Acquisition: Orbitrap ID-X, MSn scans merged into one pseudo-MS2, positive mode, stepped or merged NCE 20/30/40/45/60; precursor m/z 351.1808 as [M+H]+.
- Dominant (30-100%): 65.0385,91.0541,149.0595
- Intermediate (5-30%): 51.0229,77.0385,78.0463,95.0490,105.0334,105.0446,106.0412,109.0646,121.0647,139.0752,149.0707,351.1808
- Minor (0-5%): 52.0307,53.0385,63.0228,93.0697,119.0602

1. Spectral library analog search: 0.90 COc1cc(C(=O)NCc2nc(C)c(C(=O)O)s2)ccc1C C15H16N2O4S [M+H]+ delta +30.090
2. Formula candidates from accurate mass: C10H20F2N10O2 (-1.0 ppm), C15H22F4N4O (+1.6 ppm), C16H27FO7 (-1.6 ppm), C20H22N4O2 (-2.1 ppm); 25 CHNOPSFCl formulas within 5 ppm
3. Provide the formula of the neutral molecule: C20H22N4O2
4. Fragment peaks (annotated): 149.0595 C9H9O2+, 106.0412 C7H6O+, 105.0334 C7H5O+, 91.0541 C7H7+, 78.0463 C6H6+
5. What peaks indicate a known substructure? 105.0334 = benzoyl, 77.0385 = phenyl
6. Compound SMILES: COc1cc(C(=O)N2CCC(c3nc4cccnc4n3C)C2)ccc1C
7. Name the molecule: 1-(3-METHOXY-4-METHYLBENZOYL)-3-{3-METHYL-3H-IMIDAZO[4,5-B]PYRIDIN-2-YL}PYRROLIDINE
